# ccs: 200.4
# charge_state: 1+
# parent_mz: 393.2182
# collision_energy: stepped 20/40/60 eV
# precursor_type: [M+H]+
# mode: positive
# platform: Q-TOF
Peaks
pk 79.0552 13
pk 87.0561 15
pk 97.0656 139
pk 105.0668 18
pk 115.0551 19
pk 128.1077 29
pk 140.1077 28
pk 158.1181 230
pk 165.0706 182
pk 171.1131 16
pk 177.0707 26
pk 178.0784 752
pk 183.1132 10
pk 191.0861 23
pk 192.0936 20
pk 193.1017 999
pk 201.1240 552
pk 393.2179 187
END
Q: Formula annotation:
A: C24H28N2O3
Q: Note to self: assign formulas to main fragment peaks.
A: 201.1240 C9H17N2O3+; 193.1017 C15H13+; 178.0784 C14H10+; 165.0706 C13H9+; 158.1181 C8H16NO2+
Q: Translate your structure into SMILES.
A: c1c(-c2ccccc2)ccc2c1C(NC(=O)N1CCOC3(CCOCC3)C1)CC2
